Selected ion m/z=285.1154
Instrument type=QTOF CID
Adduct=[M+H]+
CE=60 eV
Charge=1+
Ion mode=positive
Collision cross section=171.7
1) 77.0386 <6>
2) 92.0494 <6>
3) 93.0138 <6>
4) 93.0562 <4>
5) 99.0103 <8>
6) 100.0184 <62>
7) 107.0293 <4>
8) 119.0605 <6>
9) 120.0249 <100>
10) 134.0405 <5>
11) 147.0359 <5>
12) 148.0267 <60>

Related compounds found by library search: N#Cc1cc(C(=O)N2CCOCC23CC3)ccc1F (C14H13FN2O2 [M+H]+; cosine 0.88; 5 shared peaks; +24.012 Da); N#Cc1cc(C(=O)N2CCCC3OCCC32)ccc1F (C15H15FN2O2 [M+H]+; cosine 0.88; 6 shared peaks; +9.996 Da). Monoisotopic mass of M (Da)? 284.1073. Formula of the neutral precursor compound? C15H13FN4O. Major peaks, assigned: 120.0249 C7H3FN+, 119.0605 C7H7N2+, 100.0184 C7H2N+. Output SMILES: Cc1c(C2CC2)n[nH]c1NC(=O)c1ccc(F)c(C#N)c1. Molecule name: 3-cyano-N-(3-cyclopropyl-4-methyl-1H-pyrazol-5-yl)-4-fluorobenzamide.
